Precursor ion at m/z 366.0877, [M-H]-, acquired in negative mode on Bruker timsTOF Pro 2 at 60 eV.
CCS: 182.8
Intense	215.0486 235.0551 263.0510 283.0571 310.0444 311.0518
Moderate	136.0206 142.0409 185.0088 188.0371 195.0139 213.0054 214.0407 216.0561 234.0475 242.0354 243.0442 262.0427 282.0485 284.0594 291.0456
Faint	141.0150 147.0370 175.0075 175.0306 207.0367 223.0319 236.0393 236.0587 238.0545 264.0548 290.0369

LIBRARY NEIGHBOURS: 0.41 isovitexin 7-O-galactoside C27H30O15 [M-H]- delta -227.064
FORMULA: C17H13F4N3O2
FRAGMENTS: 311.0518 C16H7F2N3O2-, 310.0444 C16H6F2N3O2-, 262.0427 C15H5FN3O-, 234.0475 C14H5FN3-, 185.0088 C8H2F3NO-, 142.0409 C8H4N3-
GROUPS: amide; methoxy; benzene ring; pyridine; imidazole; trifluoromethyl; aryl fluoride
SMILES: COc1ccc(C(NC(=O)c2ccc3nccn3c2)C(F)(F)F)cc1F
